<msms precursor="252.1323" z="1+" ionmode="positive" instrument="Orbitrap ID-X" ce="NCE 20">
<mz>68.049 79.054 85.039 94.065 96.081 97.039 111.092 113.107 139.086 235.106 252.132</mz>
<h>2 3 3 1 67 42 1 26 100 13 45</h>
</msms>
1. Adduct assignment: [M+H]+
2. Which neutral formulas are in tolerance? C12H20ClF2N (-0.8 ppm), C10H16F3N3O (+1.9 ppm), C8H13N9O (+2.9 ppm), C7H18ClN7O (-4.4 ppm), C8H21N5S2 (+4.7 ppm)
3. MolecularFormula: C10H16F3N3O
4. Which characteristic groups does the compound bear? primary amine, urea, pyrrolidine, trifluoromethyl
5. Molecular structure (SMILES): NC12CCC1CN(C(=O)NCCC(F)(F)F)C2
6. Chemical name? rac-(1R,5S)-1-amino-N-(3,3,3-trifluoropropyl)-3-azabicyclo[3.2.0]heptane-3-carboxamide
